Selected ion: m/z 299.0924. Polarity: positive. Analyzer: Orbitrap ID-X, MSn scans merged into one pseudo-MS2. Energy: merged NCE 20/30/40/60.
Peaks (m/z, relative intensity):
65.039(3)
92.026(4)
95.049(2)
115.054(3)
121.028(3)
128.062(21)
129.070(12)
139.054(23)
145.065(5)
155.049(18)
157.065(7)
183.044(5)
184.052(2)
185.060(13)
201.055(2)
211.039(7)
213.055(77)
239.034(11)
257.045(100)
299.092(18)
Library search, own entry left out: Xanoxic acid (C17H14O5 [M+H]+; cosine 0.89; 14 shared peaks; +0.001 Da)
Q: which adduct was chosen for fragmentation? [M+H]+
Anyone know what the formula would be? C17H14O5
Peak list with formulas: 257.045 C14H9O5+, 213.055 C13H9O3+, 185.060 C12H9O2+
What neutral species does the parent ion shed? C3H6 (propene) to 257.045
How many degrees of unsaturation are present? 11
Into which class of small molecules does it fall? Benzopyrans / 1-benzopyrans
Putative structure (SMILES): CC(C)Oc1ccc2c(=O)c3cc(C(=O)O)ccc3oc2c1
